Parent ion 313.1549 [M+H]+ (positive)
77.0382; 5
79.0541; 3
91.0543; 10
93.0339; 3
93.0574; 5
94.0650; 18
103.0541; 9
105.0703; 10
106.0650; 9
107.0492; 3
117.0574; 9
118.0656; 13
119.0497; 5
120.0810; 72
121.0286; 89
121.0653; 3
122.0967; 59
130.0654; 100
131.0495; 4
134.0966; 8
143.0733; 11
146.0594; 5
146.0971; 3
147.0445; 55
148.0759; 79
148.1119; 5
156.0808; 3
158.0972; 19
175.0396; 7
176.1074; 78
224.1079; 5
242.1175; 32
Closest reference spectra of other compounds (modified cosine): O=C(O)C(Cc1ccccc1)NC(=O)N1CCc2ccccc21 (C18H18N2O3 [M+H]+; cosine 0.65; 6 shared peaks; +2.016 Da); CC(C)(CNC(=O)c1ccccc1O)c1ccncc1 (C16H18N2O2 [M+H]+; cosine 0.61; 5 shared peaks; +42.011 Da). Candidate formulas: C18H20N2O3 (+0.7 ppm), C12H26Cl2N4O (-2.4 ppm), C9H25N6O2PS (-6.8 ppm), C14H16N8O (+9.3 ppm); 38 CHNOPSFCl formulas within 10 ppm. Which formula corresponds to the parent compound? C18H20N2O3. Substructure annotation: amide, benzene ring. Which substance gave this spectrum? 2-{2-[(2-ethylphenyl)carbamoyl]ethoxy}benzamide. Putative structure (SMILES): CCc1ccccc1NC(=O)CCOc1ccccc1C(N)=O. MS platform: Bruker timsTOF Pro 2. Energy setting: 40 eV. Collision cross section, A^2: 174.1.
